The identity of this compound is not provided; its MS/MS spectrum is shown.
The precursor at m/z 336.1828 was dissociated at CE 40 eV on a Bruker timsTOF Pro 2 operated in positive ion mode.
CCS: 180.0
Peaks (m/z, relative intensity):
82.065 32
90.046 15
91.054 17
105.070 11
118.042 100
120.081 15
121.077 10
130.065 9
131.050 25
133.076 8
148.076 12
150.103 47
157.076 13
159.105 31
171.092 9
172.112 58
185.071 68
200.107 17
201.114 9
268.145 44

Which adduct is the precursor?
[M+H]+
Formula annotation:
C19H21N5O
Structure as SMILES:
c1cc(C(=O)N2CCCC2Cn2cccn2)ccc1Cn1ccnc1
